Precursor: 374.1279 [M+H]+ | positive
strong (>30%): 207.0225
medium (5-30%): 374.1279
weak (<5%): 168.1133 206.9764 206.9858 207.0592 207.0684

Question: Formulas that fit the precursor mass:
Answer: C17H19N5O3S (-0.6 ppm), C17H25ClNO4P (-0.9 ppm), C25H15N3O (-2.4 ppm), C11H25Cl2N7OS (-3.2 ppm); 47 CHNOPSFCl formulas within 5 ppm
Question: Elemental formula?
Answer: C17H19N5O3S
Question: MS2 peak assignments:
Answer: 207.0225 C9H7N2O2S+; 168.1133 C8H14N3O+
Question: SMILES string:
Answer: Cc1noc(C2CCN(C(=O)CCc3nnc(-c4ccsc4)o3)CC2)n1
Question: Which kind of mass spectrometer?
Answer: Orbitrap ID-X
Question: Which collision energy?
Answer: NCE 20%
